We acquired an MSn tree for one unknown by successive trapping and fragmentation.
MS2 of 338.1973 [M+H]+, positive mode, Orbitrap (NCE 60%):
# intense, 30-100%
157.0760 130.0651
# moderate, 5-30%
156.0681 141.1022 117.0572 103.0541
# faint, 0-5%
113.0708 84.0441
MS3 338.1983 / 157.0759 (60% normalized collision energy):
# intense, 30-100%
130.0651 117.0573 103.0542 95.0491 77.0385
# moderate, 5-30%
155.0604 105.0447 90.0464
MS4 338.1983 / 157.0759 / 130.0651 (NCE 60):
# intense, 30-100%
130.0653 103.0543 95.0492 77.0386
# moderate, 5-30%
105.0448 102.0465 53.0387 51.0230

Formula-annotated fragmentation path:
C19H24N5O+, minus C9H15N3O gives C10H9N2+, minus CHN gives C9H8N+
1. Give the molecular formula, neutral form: C19H23N5O
2. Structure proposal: OC1CC(Cn2cccn2)CC1NCc1ccnn1-c1ccccc1
